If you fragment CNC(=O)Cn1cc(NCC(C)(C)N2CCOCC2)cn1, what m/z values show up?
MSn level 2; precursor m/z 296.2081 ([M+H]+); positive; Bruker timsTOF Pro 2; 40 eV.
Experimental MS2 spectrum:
large, above 30% of base peak: 108.0560 [C5H6N3+], 125.0824 [C5H9N4+], 142.1233 [C8H16NO+], 150.1028 [C8H12N3+], 209.1402 [C10H17N4O+]. medium, 5-30%: 96.0561 [C4H6N3+], 99.0557, 121.0759 [C7H9N2+], 123.0920 [C7H11N2+], 135.0826, 136.0867 [C7H10N3+], 194.1171.
